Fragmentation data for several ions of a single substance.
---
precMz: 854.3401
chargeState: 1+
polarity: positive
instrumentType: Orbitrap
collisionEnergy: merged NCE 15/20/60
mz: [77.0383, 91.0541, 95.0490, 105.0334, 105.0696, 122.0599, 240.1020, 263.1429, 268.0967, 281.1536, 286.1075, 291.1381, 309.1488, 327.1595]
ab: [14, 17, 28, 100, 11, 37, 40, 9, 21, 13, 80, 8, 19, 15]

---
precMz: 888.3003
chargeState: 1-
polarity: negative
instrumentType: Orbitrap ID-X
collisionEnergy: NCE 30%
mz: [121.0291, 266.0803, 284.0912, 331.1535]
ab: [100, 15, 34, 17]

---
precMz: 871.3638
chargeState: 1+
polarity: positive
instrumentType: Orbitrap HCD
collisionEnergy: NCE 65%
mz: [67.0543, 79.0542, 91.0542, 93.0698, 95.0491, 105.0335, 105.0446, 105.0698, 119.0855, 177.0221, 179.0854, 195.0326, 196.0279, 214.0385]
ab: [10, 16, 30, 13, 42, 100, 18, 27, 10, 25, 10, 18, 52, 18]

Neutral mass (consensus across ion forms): 853.3328 from 854.3401 as [M+H]+, 853.3309 from 888.3003 as [M+Cl]-, 853.3300 from 871.3638 as [M+NH4]+
FORMULA: C47H51NO14
FRAGMENTS: from the [M+Cl]- precursor, 121.0291 C7H5O2-
CLASS: Prenol lipids / Diterpenoids
SMILES: CC(=O)OC1C(=O)C2(C)C(O)CC3OCC3(OC(C)=O)C2C(OC(=O)c2ccccc2)C2(O)CC(OC(=O)C(O)C(NC(=O)c3ccccc3)c3ccccc3)C(C)=C1C2(C)C
